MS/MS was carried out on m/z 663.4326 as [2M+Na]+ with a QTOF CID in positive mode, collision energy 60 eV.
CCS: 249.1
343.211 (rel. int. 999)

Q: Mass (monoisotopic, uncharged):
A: 320.2212
Q: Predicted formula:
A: C17H28N4O2
Q: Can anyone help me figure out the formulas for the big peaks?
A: 343.211 C17H28N4NaO2+
